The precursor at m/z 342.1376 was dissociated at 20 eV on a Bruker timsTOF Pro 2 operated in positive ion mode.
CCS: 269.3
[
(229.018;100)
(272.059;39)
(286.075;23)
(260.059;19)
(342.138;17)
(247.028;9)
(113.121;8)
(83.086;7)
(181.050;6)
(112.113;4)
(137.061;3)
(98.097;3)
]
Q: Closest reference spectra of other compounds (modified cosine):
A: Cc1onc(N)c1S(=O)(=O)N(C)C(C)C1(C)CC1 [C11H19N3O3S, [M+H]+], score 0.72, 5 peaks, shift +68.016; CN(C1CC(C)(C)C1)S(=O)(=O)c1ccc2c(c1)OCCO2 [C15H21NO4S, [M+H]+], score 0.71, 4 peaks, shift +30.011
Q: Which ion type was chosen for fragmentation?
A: [M+H]+
Q: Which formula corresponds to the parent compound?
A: C16H23NO5S
Q: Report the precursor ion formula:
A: C16H24NO5S+
Q: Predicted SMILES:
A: COC(=O)c1ccc(S(=O)(=O)N(C)C(C)C2(C)CC2)c(OC)c1
